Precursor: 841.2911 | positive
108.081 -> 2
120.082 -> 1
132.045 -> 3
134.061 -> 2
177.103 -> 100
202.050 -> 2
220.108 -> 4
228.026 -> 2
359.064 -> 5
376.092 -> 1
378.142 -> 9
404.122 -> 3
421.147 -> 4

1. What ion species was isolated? [2M+H]+
2. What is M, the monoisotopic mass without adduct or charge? 420.1409
3. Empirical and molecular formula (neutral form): C20H19F3N4O3
4. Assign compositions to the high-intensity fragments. 404.122 C20H17F3N3O3+; 220.108 C11H14N3O2+; 132.045 C8H6NO+
5. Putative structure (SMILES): CN(C)C(=O)Nc1cccc(CNC(=O)c2cc3c(OC(F)(F)F)cccc3[nH]2)c1
6. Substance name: N-({3-[(dimethylcarbamoyl)amino]phenyl}methyl)-4-(trifluoromethoxy)-1H-indole-2-carboxamide
7. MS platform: Bruker timsTOF Pro 2
8. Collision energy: 60 eV
9. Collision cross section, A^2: 262.1
